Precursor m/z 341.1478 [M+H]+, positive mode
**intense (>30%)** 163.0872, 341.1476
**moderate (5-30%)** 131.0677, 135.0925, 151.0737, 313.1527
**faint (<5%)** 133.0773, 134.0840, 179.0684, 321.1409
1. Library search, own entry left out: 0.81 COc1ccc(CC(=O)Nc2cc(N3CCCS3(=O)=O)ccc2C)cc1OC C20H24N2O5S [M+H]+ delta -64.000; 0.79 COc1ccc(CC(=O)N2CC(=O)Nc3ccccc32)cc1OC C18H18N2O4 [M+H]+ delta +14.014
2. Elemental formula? C17H19F3N2O2
3. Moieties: amide; lactam; benzene ring; trifluoromethyl
4. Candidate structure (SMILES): CN1C(=O)CN(C(=O)C2CCCC(C(F)(F)F)C2)c2ccccc21
5. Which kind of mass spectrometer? Bruker timsTOF Pro 2
6. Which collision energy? 20 eV
7. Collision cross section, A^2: 174.2
